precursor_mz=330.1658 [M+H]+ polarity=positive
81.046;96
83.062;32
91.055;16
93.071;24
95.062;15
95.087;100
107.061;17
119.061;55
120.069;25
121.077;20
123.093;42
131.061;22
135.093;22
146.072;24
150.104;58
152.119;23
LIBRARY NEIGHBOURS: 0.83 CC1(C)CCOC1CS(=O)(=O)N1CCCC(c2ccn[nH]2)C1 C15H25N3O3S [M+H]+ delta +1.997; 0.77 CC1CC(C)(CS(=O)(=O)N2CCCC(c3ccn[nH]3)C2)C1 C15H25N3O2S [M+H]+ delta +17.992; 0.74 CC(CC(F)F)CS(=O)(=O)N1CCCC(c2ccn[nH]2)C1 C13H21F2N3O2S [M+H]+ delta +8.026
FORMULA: C15H24FN3O2S
FRAGMENTS: 95.087 C7H11+; 83.062 C4H7N2+
SMILES: O=S(=O)(CC1CCCC1CF)N1CCCC(c2ccn[nH]2)C1
INSTRUMENT: Bruker timsTOF Pro 2
COLLISION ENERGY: 60 eV
